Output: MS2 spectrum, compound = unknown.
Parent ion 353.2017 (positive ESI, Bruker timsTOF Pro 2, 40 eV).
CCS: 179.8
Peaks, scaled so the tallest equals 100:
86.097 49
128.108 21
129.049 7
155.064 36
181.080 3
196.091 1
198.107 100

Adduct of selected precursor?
[M+H]+
Formula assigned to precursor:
C17H29N4O2S+
Which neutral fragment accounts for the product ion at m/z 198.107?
C8H13NO2
From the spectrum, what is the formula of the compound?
C17H28N4O2S
Degrees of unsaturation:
6
Substructures:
amide; aniline nitrogen; piperazine; thiazole
Molecular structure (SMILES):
CCc1cnc(N2CCN(C(=O)C(NC(C)=O)C(C)CC)CC2)s1
Title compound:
N-[(2S,3S)-1-[4-(5-ethyl-1,3-thiazol-2-yl)piperazin-1-yl]-3-methyl-1-oxopentan-2-yl]acetamide
